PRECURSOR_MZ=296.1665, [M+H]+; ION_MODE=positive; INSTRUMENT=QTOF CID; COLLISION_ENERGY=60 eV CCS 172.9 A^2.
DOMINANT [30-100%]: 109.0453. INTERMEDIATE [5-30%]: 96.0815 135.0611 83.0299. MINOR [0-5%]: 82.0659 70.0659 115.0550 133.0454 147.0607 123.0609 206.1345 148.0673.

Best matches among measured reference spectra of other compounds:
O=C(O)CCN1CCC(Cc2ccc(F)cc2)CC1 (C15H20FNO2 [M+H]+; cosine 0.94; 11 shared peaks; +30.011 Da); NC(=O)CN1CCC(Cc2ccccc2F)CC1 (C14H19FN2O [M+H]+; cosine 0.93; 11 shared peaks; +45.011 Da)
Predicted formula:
C16H22FNO3
Formula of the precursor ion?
C16H23FNO3+
What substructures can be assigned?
carboxylic acid; alcohol; tertiary amine; benzene ring; piperidine; aryl fluoride
Translate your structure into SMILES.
CC(O)(CN1CCC(Cc2ccc(F)cc2)CC1)C(=O)O
